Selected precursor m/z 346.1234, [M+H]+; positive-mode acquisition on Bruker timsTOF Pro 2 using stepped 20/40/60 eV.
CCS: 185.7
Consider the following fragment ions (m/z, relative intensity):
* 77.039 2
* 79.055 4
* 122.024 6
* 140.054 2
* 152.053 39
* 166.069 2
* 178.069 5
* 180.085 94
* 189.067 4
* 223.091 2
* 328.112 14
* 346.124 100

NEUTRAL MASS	345.1147
PRECURSOR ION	C17H20N3O3S+
NEUTRAL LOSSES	H2O (water) to 328.112
FORMULA	C17H19N3O3S
RDBE	10
SMILES	n1c(CCCNC(=O)c2ccc(C(=O)O)cn2)sc2c1CCCC2
NAME	6-{[3-(4,5,6,7-tetrahydro-1,3-benzothiazol-2-yl)propyl]carbamoyl}pyridine-3-carboxylic acid
